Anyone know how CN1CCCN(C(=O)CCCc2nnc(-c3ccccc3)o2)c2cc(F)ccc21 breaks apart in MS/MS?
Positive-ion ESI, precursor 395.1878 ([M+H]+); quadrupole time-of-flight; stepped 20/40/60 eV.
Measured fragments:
77.039[0.04];105.034[0.15];119.061[0.03] (C7H7N2+);166.091[0.04] (C9H11FN2+);181.114[0.06] (C10H14FN2+);187.087[0.44];215.082[1.00] (C12H11N2O2+);395.188[0.39] (C22H24FN4O2+)
Collision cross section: 189.3
